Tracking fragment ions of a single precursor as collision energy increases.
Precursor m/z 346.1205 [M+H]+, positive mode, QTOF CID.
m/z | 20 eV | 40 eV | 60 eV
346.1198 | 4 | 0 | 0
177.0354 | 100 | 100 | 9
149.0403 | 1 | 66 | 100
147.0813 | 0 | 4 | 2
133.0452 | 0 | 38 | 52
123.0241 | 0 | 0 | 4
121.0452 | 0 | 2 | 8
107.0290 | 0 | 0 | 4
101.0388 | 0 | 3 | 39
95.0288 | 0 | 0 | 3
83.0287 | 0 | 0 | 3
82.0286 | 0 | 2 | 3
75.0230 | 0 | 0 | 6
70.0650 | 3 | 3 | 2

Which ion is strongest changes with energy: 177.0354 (C10H6FO2+) at the low end, 149.0403 (C9H6FO+) at the high end.
1. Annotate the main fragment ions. 177.0354 C10H6FO2+; 149.0403 C9H6FO+; 133.0452 C9H6F+; 101.0388 C8H5+
2. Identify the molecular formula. C17H16FN3O4
3. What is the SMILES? Cc1noc(C2CC(O)CN2C(=O)C2=Cc3cc(F)ccc3OC2)n1
